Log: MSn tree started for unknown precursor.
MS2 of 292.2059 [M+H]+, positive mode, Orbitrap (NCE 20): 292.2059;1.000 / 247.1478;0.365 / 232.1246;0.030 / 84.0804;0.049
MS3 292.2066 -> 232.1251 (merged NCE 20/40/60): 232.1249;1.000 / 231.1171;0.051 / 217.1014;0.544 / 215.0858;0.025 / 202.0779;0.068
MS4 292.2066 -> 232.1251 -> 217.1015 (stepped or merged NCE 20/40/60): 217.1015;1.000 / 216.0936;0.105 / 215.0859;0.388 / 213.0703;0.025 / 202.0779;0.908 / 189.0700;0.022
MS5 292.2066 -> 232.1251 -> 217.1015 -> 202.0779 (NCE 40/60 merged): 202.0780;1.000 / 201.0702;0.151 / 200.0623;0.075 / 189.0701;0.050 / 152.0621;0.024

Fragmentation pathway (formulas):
C21H26N+ -(C3H10N)-> C18H16+ -(CH3)-> C17H13+ -(CH3)-> C16H10+
Question: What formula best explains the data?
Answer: C21H25N
Question: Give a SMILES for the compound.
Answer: c1ccc2c(c1)C(=CCCN(C)C)c1ccccc1C2(C)C
Question: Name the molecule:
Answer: Melitracen
